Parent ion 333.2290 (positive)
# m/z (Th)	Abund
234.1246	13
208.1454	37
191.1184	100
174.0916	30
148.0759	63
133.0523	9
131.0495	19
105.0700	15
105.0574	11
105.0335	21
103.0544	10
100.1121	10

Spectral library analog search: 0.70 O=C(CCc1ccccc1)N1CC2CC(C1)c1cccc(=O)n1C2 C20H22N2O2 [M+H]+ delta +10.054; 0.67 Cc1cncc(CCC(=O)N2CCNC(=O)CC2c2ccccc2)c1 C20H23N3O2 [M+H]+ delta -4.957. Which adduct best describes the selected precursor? [M+H]+. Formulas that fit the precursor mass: C18H28N4O2 (+1.5 ppm), C16H33N2O3P (-3.5 ppm), C17H32O6 (+5.5 ppm); 15 CHNOPSFCl formulas within 10 ppm. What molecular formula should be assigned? C18H28N4O2. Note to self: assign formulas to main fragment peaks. 208.1454 C11H18N3O+; 191.1184 C11H15N2O+; 174.0916 C11H12NO+; 148.0759 C9H10NO+; 105.0335 C7H5O+. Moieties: amide, primary amine, urea, benzene ring. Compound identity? 4-(1-aminoethyl)-N-{2-[(cyclohexylcarbamoyl)amino]ethyl}benzamide. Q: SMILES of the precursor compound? CC(N)c1ccc(C(=O)NCCNC(=O)NC2CCCCC2)cc1. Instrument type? Bruker timsTOF Pro 2. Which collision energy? 20/40/60 eV combined. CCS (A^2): 195.1.
